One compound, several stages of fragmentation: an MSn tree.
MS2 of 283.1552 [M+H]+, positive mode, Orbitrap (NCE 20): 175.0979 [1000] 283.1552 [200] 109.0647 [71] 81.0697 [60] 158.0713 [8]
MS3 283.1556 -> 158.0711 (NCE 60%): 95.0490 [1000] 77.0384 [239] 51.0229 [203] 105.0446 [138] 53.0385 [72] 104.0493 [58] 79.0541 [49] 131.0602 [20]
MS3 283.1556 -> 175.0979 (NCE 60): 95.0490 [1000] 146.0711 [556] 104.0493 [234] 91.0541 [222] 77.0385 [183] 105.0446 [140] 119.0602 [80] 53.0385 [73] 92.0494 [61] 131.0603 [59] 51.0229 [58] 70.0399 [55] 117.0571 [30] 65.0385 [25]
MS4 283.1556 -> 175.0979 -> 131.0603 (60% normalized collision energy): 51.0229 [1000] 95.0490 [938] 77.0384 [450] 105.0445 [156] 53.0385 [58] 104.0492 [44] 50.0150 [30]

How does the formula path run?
C16H19N4O+ -(C7H11NO)-> C9H8N3+
C16H19N4O+ -(C7H8O)-> C9H11N4+ -(CH4N2)-> C8H7N2+
Question: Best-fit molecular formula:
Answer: C16H18N4O
Question: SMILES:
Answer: O=C(NCc1nncn1-c1ccccc1)C1CC12CCC2
